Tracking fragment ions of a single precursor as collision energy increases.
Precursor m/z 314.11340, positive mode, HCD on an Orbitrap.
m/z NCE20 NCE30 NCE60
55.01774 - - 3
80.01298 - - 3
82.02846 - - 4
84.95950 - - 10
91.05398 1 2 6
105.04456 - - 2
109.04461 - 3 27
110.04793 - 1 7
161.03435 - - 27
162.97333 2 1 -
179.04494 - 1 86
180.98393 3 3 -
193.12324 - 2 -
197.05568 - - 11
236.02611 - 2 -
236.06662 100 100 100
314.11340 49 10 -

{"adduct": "[M+H]+", "fragments": "236.06662 C10H10N3O4+", "formula": "C16H15N3O4", "smiles": "n1(C)c(=O)n(C)c(=O)c2c(=O)c(Cc3ccccc3)c(O)[nH]c21"}
